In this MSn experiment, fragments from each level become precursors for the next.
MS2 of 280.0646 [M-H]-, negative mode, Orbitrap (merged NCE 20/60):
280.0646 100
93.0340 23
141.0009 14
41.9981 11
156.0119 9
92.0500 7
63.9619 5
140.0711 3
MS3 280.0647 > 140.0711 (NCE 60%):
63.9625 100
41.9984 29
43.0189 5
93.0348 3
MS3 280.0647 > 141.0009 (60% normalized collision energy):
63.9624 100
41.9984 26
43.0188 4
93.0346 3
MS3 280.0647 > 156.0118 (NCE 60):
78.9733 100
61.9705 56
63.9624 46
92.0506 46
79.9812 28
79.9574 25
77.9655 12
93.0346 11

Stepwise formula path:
C13H14NO4S- -(C6H4O2S)-> C7H10NO2-
C13H14NO4S- -(C7H9NO2)-> C6H5O2S-
C13H14NO4S- -(C7H8O2)-> C6H6NO2S-
Formula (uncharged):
C13H15NO4S
Canonical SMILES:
O=C(NS(=O)(=O)c1ccccc1)C1CC2CCC1O2
